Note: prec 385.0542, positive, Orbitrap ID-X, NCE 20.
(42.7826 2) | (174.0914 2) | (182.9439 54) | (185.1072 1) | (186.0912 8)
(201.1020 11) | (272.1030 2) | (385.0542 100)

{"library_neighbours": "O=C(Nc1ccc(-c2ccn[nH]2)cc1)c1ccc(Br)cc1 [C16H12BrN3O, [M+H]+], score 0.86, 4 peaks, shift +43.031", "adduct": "[M+H]+", "formula": "C19H17BrN2O2", "precursor_ion": "C19H18BrN2O2+", "fragments": "201.1020 C12H13N2O+; 186.0912 C12H12NO+; 182.9439 C7H4BrO+", "smiles": "CN1C(=O)C2(CCN(C(=O)c3cccc(Br)c3)C2)c2ccccc21"}
